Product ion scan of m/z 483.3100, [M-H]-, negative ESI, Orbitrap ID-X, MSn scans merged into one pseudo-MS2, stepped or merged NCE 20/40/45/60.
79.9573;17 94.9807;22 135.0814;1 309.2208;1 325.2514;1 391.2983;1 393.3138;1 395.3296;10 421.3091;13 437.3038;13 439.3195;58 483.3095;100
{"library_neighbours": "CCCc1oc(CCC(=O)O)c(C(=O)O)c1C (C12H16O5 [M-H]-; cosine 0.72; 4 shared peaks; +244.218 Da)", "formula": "C30H44O5", "fragments": "439.3195 C29H43O3-, 437.3038 C29H41O3-, 421.3091 C29H41O2-", "neutral_losses": "CO2 (carbon dioxide) to 439.3195, CH2O2 (formic acid (or H2O + CO)) to 437.3038", "smiles": "C=C(C)C1CCC2(C(=O)O)CCC3(C(=O)O)C(CCC4C5(C)CCC(=O)C(C)(C)C5CCC43C)C12", "reported_from": "Heteropanax fragrans, Gouania microcarpa"}
